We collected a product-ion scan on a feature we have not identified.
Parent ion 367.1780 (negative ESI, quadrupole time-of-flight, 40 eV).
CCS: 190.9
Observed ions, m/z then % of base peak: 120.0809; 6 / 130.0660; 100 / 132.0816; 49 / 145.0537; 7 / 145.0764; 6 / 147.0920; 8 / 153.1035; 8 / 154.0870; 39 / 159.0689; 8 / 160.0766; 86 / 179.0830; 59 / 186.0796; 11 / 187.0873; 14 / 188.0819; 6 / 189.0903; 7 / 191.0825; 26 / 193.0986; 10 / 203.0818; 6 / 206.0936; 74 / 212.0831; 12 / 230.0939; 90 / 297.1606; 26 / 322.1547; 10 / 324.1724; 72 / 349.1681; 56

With [M+HCOO]- as the ion type, we get M = 367.1780 - 44.9982 = 322.1798.
Taking C19H22N4O from the 25 candidates at 10 ppm (+1.4 ppm error, RDBE 11).
Subformula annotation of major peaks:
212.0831 C12H10N3O-, loss of C8H13NO2
187.0873 C11H11N2O-, loss of C9H12N2O2
160.0766 C10H10NO-, loss of C10H13N3O2
132.0816 C9H10N-, loss of C11H13N3O3
130.0660 C9H8N-, loss of C11H15N3O3
All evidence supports C19H22N4O with the connectivity CCc1ncncc1C(=O)N1CCN(C2CC2)c2c(C)cccc21.
